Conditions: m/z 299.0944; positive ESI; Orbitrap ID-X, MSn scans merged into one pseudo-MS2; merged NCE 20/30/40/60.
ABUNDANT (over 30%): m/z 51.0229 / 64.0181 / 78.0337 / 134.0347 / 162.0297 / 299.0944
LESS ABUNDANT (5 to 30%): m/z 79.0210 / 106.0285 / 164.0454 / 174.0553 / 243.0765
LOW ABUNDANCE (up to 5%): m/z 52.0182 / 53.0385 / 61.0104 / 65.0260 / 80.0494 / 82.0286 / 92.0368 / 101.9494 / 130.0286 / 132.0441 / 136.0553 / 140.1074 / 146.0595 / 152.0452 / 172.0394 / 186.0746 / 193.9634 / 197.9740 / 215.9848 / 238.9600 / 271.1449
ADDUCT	[M+H]+
FORMULA	C15H11FN4O2
FRAGMENTS	164.0454 C7H6N3O2+; 162.0297 C7H4N3O2+; 146.0595 C9H8NO+; 136.0553 C8H7FN+; 134.0347 C6H4N3O+
RDBE	12
SMILES	O=C(c1ccc2n[nH]c(=O)n2c1)N1CCc2cc(F)ccc21
